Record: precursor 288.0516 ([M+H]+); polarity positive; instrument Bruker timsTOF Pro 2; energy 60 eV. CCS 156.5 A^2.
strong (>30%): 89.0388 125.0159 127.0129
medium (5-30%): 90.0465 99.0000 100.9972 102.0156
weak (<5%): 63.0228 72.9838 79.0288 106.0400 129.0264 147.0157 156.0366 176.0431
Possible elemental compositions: C8H10F4N3O2P (-1.2 ppm), C12H9ClF3N3 (+2.1 ppm), C8H10FN7S2 (+7.0 ppm), C9H18ClNO3S2 (+9.3 ppm); 44 CHNOPSFCl formulas within 10 ppm. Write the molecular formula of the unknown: C12H9ClF3N3. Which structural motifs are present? benzene ring, pyrimidine, trifluoromethyl, aryl chloride. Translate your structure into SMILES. c1(CNc2nccc(C(F)(F)F)n2)ccccc1Cl. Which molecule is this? N-[(2-chlorophenyl)methyl]-4-(trifluoromethyl)pyrimidin-2-amine.
